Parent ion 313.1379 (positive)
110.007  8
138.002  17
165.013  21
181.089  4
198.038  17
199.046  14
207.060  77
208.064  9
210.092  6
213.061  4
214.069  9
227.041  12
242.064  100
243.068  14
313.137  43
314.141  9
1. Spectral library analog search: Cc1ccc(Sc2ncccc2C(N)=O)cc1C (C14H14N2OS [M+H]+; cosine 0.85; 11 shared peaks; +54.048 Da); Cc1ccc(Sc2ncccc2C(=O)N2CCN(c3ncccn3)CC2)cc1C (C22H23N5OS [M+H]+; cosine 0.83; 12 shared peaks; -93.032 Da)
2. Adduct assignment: [M+H]+
3. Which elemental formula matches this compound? C18H20N2OS
4. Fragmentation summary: 242.064 C14H12NOS+; 227.041 C13H9NOS+; 214.069 C13H12NS+; 207.060 C10H11N2OS+; 199.046 C12H9NS+; 198.038 C12H8NS+; 165.013 C7H5N2OS+; 138.002 C6H4NOS+
5. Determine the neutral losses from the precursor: C4H9N (pyrrolidine) to 242.064
6. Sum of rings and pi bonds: 10
7. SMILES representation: Cc1ccc(C)c(Sc2ncccc2C(=O)N2CCCC2)c1
8. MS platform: Bruker timsTOF Pro 2
9. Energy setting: 20/40/60 eV combined
10. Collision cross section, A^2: 175.2
